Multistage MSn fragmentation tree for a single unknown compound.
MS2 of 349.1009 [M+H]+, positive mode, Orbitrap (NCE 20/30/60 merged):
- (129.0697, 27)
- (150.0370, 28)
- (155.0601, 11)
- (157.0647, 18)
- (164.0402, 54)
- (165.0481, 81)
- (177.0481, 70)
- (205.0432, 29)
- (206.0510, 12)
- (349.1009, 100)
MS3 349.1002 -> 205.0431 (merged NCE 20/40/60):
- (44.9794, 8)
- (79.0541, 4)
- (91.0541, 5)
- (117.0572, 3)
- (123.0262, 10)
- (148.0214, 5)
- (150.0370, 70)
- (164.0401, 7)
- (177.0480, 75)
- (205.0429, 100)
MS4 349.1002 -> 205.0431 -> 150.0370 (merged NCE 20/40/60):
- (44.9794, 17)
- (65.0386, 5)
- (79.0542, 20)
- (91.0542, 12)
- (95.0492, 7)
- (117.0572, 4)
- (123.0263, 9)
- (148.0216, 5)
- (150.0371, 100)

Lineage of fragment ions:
C20H17N2O2S+ -(C10H8O)-> C10H9N2OS+ -(C2HNO)-> C8H8NS+
Formula	C20H16N2O2S
Smiles	N(C(=O)COc1ccc2ccccc2c1)c1nc2c(C)cccc2s1
Name	N-(4-methylbenzo[d]thiazol-2-yl)-2-(naphthalen-2-yloxy)acetamide
